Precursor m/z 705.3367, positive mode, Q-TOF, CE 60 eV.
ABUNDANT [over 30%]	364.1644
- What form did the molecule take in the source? [2M+Na]+
- Molecular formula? C19H23N3O3
- Sum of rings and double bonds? 10
